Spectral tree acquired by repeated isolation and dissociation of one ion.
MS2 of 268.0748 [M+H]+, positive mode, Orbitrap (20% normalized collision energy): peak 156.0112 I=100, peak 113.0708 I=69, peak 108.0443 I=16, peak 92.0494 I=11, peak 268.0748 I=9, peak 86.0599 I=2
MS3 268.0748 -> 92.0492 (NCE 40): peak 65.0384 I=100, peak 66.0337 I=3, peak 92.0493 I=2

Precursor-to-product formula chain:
C11H14N3O3S+ -(C5H8N2O3S)-> C6H6N+
1. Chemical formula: C11H13N3O3S
2. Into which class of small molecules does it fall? Benzenoids > Benzene and substituted derivatives > Benzenesulfonamides
3. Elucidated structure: Cc1noc(NS(=O)(=O)c2ccc(N)cc2)c1C
4. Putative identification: sulfisoxazole
